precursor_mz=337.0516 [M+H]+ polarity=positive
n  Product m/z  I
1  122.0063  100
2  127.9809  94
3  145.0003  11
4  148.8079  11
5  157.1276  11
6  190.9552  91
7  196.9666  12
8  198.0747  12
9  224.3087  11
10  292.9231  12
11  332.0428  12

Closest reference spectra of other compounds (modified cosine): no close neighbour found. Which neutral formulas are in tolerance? C11H16N2O6S2 (-1.9 ppm), C10H16Cl2F2N2O4 (-3.6 ppm), C10H11F6N2O2P (-5.7 ppm), C18H10FN2O2P (-6.2 ppm), C14H7F3N4O3 (-8.0 ppm); 118 CHNOPSFCl formulas within 10 ppm. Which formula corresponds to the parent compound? C11H16N2O6S2. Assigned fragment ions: 127.9809 C4H2NO2S+. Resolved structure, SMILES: CC(COC1CCOC1)NS(=O)(=O)c1csnc1C(=O)O. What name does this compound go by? 4-{[1-(oxolan-3-yloxy)propan-2-yl]sulfamoyl}-1,2-thiazole-3-carboxylic acid. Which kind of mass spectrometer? Bruker timsTOF Pro 2. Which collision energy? 60 eV. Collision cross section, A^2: 163.8.
